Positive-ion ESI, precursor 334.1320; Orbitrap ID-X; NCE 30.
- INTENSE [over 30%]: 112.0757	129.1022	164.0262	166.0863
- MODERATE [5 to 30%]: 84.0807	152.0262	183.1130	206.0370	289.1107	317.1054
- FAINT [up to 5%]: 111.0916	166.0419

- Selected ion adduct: [M+H]+
- From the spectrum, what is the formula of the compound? C17H20ClN3O2
- What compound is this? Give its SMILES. C(N)(=O)C1CCCN(C(=O)CCn2ccc3cc(Cl)ccc32)C1
